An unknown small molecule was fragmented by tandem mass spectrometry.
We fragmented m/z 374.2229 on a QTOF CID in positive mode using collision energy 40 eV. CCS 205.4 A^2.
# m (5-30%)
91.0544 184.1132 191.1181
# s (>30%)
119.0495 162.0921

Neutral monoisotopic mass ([M+H]+): 374.2229 - 1.0073 = 373.2156 Da
Formula: C24H27N3O, +0.6 ppm, RDBE 13 (one of 41 candidates at 10 ppm).
So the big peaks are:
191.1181 C11H15N2O+, loss of C13H13N
184.1132 C13H14N+, loss of C11H14N2O
162.0921 C10H12NO+, loss of C14H16N2
119.0495 C8H7O+, loss of C16H21N3
91.0544 C7H7+, loss of C17H21N3O; benzyl/tropylium
Annotation: Cc1[nH]c2ccccc2c1C1=CCN(Cc2cccc(C(=O)N(C)C)c2)CC1, C24H27N3O
